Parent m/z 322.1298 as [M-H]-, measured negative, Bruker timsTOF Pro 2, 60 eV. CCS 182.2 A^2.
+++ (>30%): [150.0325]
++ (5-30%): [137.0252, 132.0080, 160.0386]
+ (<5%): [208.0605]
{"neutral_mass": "323.1369", "candidate_formulas": "C16H21NO6 (+0.6 ppm), C9H21N7O4S (-1.5 ppm), C13H22FNO7 (-3.0 ppm), C15H22N3O3P (-8.7 ppm), C13H25NO6S (-9.8 ppm); 35 CHNOPSFCl formulas within 10 ppm", "formula": "C16H21NO6", "fragments": "160.0386 C9H6NO2-, 150.0325 C8H6O3-, 137.0252 C7H5O3-, 132.0080 C7H2NO2-", "smiles": "CCC(C)(CC(=O)O)NC(=O)c1cc(OC)c2c(c1)OCCO2"}
